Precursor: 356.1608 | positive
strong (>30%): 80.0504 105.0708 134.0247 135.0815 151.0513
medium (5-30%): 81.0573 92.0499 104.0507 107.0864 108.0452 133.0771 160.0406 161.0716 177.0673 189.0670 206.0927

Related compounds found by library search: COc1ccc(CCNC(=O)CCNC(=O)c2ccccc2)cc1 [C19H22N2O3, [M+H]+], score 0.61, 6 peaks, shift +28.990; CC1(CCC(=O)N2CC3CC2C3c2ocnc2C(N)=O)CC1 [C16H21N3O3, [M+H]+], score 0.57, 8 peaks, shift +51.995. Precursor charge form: [M+H]+. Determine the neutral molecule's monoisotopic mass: 355.1532. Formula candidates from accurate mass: C19H21N3O4 (+0.9 ppm), C13H27Cl2N5O2 (-1.8 ppm), C18H24F2NO2P (+6.3 ppm), C22H23ClFN (+9.1 ppm), C14H19F2N7O2 (-9.3 ppm); 61 CHNOPSFCl formulas within 10 ppm. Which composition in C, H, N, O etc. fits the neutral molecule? C19H21N3O4. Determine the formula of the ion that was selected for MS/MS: C19H22N3O4+. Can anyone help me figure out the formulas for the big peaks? 151.0513 C7H7N2O2+, 135.0815 C9H11O+, 134.0247 C7H4NO2+, 105.0708 C8H9+, 80.0504 C5H6N+. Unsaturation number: 11. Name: 5-{2-[2-(3,4-dimethylphenoxy)acetyl]-2-azabicyclo[2.1.1]hexan-5-yl}-1,3-oxazole-4-carboxamide. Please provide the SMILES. Cc1ccc(OCC(=O)N2CC3CC2C3c2ocnc2C(N)=O)cc1C. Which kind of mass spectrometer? Bruker timsTOF Pro 2. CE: 40 eV. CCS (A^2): 183.1.
